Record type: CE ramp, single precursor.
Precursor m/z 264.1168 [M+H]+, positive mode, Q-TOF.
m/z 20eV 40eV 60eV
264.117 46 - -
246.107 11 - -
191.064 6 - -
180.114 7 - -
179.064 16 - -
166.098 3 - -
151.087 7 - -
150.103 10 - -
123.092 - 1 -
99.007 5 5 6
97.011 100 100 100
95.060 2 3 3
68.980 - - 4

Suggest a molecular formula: C13H17N3OS. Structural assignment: Cn1ccnc1C1OCCC1NCc1cccs1.
